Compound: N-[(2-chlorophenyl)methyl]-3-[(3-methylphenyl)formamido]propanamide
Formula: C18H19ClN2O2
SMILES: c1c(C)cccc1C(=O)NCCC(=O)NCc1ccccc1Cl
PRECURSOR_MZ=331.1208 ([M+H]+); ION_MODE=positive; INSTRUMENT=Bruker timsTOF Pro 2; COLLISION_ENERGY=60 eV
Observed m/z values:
91.054 : 100 (C7H7+)
119.049 : 53 (C8H7O+)
125.016 : 16 (C7H6Cl+)
65.038 : 3
89.039 : 2 (C7H5+)
Collision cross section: 183.6
